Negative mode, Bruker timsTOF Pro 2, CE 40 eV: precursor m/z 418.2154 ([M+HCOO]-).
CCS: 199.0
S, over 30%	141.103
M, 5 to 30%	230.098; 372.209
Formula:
C21H28FN3O2
Report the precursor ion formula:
C22H29FN3O4-
Can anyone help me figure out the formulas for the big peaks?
372.209 C21H27FN3O2-; 141.103 C7H13N2O-
What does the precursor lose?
CH2O2 (formic acid from the adduct) to 372.209
In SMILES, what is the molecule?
CC(=O)NC1CCCN(C(=O)CN2CC3(CCCC3)c3c(F)cccc32)C1
